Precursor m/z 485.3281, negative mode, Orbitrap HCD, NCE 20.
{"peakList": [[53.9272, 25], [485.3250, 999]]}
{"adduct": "[M-H]-", "candidate_formulas": "C21H40F2N10O (-0.2 ppm), C23H46N6O3S (+0.3 ppm), C30H46O5 (+1.8 ppm), C20H44F2N6O5 (+2.6 ppm); 36 CHNOPSFCl formulas within 5 ppm", "formula": "C30H46O5", "precursor_ion": "C30H45O5-", "class": "Lipids and lipid-like molecules > Prenol lipids", "np_class": "Terpenoids; Triterpenoids; Lupane triterpenoids", "groups": "carboxylic acid; alcohol; steroid-type tetracycle", "smiles": "C=C(C)C1CCC2(C(=O)O)CCC3(C(=O)O)C(CCC4C5(C)CCC(O)C(C)(C)C5CCC43C)C12", "reported_from": "Heteropanax fragrans"}
